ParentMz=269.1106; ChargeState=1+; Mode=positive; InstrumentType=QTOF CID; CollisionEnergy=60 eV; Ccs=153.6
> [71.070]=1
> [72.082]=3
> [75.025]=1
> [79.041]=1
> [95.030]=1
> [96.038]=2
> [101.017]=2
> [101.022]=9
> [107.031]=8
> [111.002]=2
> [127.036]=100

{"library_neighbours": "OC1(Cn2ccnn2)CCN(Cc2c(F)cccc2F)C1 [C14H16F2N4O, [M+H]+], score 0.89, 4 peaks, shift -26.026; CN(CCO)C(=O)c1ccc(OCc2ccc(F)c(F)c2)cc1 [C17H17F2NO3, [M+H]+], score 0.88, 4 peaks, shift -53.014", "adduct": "[M+H]+", "formula": "C13H14F2N2O2", "groups": "urea, benzene ring, aryl fluoride", "name": "1-(4,6-difluoro-2,3-dihydro-1-benzofuran-3-yl)-3-methyl-3-(prop-2-en-1-yl)urea", "smiles": "C=CCN(C)C(=O)NC1COc2cc(F)cc(F)c21"}
